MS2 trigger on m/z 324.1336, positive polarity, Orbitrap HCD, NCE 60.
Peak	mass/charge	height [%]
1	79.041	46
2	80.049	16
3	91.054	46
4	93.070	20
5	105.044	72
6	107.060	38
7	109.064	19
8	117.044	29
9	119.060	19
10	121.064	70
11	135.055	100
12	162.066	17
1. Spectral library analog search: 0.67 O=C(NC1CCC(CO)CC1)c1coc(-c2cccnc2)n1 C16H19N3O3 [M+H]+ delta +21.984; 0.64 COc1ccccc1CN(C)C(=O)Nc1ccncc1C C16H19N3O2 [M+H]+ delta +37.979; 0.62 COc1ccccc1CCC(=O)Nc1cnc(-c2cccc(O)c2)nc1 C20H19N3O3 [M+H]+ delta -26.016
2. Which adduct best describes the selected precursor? [M+H]+
3. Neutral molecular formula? C18H17N3O3
4. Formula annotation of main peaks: 121.064 C8H9O+, 117.044 C7H5N2+, 93.070 C7H9+, 91.054 C7H7+, 79.041 C5H5N+
5. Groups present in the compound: amide, methoxy, benzene ring, pyridine
6. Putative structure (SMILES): COc1ccccc1CCC(=O)Nc1cc(-c2cccnc2)no1
7. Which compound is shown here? 3-(2-METHOXYPHENYL)-N-[3-(PYRIDIN-3-YL)-1,2-OXAZOL-5-YL]PROPANAMIDE
